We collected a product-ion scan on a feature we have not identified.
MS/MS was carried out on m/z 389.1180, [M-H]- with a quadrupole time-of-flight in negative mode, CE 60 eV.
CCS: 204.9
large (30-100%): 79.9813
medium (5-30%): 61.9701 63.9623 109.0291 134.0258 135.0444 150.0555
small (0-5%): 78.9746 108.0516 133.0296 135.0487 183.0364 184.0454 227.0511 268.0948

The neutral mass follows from [M-H]- as 389.1180 + 1.0073 = 390.1253 Da.
formula_candidates=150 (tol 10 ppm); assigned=C19H22N2O5S; error=+0.9 ppm; rdbe=10
Subformula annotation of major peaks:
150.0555 C8H8NO2-, loss of C11H13NO3S
135.0444 C8H7O2-, loss of C11H14N2O3S
133.0296 C8H5O2-, loss of C11H16N2O3S
109.0291 C6H5O2-, loss of C13H16N2O3S
79.9813 H2NO2S-, loss of C19H19NO3
63.9623 O2S-, loss of C19H21N2O3
61.9701 NOS-, loss of C19H21NO4
Structure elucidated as Cc1cc(C(=O)NC(C)c2ccc3c(c2)OCCO3)cc(S(N)(=O)=O)c1C; its formula is C19H22N2O5S.
